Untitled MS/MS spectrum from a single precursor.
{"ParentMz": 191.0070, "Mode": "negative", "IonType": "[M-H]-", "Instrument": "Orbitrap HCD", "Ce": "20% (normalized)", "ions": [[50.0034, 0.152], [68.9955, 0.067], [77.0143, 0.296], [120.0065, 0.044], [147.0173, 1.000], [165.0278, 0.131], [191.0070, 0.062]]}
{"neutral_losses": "CO2 (carbon dioxide) to 147.0173", "formula": "C6H3F3N2O2", "smiles": "O=C(O)c1nccc(C(F)(F)F)n1"}
